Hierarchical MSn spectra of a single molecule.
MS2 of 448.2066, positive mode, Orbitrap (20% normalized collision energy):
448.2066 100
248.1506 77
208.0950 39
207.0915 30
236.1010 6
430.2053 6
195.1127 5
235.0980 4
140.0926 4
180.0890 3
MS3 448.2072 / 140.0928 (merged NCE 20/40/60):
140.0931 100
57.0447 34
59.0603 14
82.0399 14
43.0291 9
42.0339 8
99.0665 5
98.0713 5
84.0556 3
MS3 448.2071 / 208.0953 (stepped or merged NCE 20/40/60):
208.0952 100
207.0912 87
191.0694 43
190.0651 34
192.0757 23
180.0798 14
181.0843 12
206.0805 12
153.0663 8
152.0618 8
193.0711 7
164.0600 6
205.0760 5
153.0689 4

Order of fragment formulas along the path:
C21H25F3N7O+, minus C16H15F3N2O gives C5H10N5+
ADDUCT	[M+H]+
FORMULA	C21H24F3N7O
SMILES	CNc1nc(C)nc(NC2CCCC(C(=O)NCc3ccc(C#N)cc3C(F)(F)F)C2)n1
